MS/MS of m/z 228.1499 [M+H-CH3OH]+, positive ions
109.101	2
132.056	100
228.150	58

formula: C15H21N3O
fragments: 132.056 C7H6N3+
smiles: COCCC1(CNc2ccc(C#N)nc2)CCCC1
name: 5-({[1-(2-methoxyethyl)cyclopentyl]methyl}amino)pyridine-2-carbonitrile
instrument: Bruker timsTOF Pro 2
collision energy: 20 eV
ccs: 159.4
